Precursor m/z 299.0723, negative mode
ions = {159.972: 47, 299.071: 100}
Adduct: [M-H]-
Formula: C14H18Cl2N2O
Smiles: O=C(CN1CCCCCC1)Nc1cc(Cl)cc(Cl)c1
Instrument: Orbitrap ID-X
Collision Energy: merged NCE 20/60
